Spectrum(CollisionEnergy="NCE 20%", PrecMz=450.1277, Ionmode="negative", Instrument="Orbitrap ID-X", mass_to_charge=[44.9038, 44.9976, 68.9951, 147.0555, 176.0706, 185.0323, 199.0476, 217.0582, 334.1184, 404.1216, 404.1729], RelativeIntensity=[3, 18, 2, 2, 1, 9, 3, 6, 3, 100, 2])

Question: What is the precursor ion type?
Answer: [M+HCOO]-
Question: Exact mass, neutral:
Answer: 405.1300
Question: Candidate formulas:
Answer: C18H23N5O2S2 (+0.4 ppm), C20H18F3N3O3 (-1.3 ppm), C15H27ClF3N3S2 (+2.0 ppm); 76 CHNOPSFCl formulas within 5 ppm
Question: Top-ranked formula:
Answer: C20H18F3N3O3
Question: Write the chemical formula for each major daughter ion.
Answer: 404.1216 C20H17F3N3O3-
Question: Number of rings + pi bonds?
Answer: 12
Question: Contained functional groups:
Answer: amide; benzene ring; imidazole; trifluoromethyl
Question: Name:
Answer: N-[(3,4-DIHYDRO-2H-1,5-BENZODIOXEPIN-7-YL)METHYL]-2-[2-(TRIFLUOROMETHYL)-1H-1,3-BENZODIAZOL-1-YL]ACETAMIDE
Question: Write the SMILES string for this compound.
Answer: O=C(Cn1c(C(F)(F)F)nc2ccccc21)NCc1ccc2c(c1)OCCCO2
